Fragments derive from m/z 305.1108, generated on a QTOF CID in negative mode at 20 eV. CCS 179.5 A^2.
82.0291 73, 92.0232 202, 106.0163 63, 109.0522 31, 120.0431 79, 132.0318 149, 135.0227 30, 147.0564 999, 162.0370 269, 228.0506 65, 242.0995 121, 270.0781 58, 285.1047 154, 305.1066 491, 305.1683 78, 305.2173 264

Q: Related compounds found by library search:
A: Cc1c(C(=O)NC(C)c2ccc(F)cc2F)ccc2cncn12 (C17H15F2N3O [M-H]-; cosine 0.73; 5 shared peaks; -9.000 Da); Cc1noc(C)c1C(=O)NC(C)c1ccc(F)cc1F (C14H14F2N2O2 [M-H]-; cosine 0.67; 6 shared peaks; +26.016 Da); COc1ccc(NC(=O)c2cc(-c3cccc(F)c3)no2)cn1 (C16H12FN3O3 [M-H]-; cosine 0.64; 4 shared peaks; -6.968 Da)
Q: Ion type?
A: [M-H]-
Q: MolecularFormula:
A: C16H16F2N2O2
Q: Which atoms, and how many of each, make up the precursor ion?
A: C16H15F2N2O2-
Q: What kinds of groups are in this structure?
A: amide; benzene ring; aryl fluoride
Q: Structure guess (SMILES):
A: Cc1onc(C2CC2)c1C(=O)NC(C)c1ccc(F)cc1F
